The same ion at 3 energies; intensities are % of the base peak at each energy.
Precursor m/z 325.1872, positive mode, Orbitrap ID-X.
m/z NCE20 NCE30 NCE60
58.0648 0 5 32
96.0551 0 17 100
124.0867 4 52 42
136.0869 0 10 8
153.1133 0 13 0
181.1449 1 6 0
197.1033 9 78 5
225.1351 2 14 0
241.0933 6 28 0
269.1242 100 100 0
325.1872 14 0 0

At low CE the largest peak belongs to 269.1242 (C11H17N4O4+); by high CE, 96.0551 (C4H6N3+) is largest.
Q: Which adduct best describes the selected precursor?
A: [M+H]+
Q: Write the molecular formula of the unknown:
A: C15H24N4O4
Q: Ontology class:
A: Organoheterocyclic compounds / Pyrrolopyrazoles
Q: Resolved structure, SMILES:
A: CCOC(=O)n1nc(N)c2c1C(C)(C)N(C(=O)OC(C)(C)C)C2
